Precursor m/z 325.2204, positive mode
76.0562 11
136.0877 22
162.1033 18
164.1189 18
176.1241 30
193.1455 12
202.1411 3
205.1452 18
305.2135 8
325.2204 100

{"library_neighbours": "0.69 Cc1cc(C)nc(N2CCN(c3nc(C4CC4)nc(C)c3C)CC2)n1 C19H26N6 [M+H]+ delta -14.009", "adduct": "[M+H]+", "formula": "C17H26F2N4", "groups": "tertiary amine, piperidine", "name": "1-[(2,2-difluorocyclohexyl)methyl]-3-{5H,6H,7H-pyrrolo[2,1-c][1,2,4]triazol-3-yl}piperidine", "smiles": "FC1(F)CCCCC1CN1CCCC(c2nnc3n2CCC3)C1", "instrument": "Bruker timsTOF Pro 2", "collision_energy": "stepped 20/40/60 eV", "ccs": "175.0"}
